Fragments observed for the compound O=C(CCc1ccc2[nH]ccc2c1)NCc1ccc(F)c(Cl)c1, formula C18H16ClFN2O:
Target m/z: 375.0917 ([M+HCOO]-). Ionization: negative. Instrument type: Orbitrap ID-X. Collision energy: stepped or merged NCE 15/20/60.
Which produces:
44.9976 22
122.0404 8
144.0447 2
157.0216 2
164.0508 10
169.0763 9
200.0274 6
265.0655 3
309.0795 4
329.0861 100
